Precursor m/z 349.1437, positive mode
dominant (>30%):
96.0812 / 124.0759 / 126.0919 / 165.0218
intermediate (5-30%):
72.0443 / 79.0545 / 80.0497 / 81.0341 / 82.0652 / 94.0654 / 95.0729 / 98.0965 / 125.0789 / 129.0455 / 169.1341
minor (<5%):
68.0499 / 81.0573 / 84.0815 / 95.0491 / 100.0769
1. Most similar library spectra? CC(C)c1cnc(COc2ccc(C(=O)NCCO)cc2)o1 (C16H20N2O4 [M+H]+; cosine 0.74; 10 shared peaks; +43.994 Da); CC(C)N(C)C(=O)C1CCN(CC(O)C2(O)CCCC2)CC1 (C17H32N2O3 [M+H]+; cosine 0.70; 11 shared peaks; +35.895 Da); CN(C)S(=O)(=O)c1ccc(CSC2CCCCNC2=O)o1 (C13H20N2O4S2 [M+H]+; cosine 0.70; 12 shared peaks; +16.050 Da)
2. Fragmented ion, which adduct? [M+H]+
3. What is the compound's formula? C17H21ClN4O2
4. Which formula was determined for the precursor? C17H22ClN4O2+
5. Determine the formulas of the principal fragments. 165.0218 C8H6ClN2+; 124.0759 C7H10NO+; 96.0812 C6H10N+
6. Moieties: amide, tertiary amine, nitrile, benzene ring, piperidine, aryl chloride
7. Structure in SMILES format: CN(C)C(=O)C1CCCN(CC(=O)Nc2ccc(C#N)c(Cl)c2)C1
8. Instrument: Bruker timsTOF Pro 2
9. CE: 60 eV
10. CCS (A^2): 193.2
